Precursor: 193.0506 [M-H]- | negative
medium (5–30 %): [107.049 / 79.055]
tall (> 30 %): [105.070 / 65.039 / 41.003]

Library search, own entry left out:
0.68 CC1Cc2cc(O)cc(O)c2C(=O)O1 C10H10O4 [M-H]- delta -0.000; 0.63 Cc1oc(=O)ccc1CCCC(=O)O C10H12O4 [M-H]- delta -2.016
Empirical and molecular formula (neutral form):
C10H10O4
Rings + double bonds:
6
SMILES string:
O=C(O)CC1COc2cc(O)ccc21
Instrument:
Orbitrap ID-X
Collision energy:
60% (normalized)
